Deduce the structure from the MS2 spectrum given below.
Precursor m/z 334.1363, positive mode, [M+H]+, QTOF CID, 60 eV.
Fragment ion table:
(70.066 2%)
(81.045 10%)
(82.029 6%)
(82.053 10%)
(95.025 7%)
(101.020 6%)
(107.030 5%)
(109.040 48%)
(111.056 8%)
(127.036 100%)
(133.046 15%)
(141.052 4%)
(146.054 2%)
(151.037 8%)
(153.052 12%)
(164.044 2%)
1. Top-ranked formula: C17H17F2N3O2
2. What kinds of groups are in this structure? amide; methoxy; benzene ring; pyrrolidine; pyrimidine; aryl fluoride
3. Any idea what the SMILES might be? c1cc(F)cc(CC2CCCN2C(=O)c2ccnc(OC)n2)c1F
4. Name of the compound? 4-{2-[(2,5-difluorophenyl)methyl]pyrrolidine-1-carbonyl}-2-methoxypyrimidine
